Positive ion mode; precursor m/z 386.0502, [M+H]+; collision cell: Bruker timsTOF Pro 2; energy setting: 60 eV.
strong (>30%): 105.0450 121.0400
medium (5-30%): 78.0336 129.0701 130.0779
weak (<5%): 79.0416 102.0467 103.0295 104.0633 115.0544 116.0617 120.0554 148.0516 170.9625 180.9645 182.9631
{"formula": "C18H16BrN3O2", "groups": "benzene ring, pyridine, aryl bromide", "smiles": "Brc1ccc(C2(c3nc(-c4cccnc4)no3)CCOCC2)cc1"}
